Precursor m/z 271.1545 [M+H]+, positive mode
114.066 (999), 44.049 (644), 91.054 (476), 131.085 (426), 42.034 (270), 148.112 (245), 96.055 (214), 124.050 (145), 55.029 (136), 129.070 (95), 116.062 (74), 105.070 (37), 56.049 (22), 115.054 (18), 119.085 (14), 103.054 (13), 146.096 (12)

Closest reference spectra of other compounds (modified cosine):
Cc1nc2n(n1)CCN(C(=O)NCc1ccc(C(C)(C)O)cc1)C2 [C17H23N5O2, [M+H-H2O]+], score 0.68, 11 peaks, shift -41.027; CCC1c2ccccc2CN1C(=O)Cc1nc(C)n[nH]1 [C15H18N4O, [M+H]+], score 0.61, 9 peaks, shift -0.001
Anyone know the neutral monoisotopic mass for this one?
270.1481
Give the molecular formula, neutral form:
C15H18N4O
Interpreted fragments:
148.112 C10H14N+; 131.085 C10H11+; 91.054 C7H7+; 44.049 C2H6N+; 42.034 C2H4N+
What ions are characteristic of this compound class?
91.054 = benzyl/tropylium
Compound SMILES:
n1[nH]c(C)nc1CC(=O)N1Cc2ccccc2CC1C
Instrument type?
Orbitrap ID-X
Which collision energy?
NCE 60
